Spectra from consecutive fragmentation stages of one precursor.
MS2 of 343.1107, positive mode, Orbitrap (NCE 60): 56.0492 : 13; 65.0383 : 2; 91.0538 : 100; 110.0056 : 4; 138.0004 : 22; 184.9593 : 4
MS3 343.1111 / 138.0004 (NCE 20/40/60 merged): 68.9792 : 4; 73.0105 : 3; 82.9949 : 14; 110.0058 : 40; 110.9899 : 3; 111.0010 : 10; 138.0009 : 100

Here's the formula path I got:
C18H19N2O3S+, minus C12H15NO2 gives C6H4NOS+
1. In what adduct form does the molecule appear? [M+H]+
2. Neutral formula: C18H18N2O3S
3. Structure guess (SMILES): CC1=C(C(=O)OCc2ccccc2)C(c2ccsc2)NC(=O)N1C
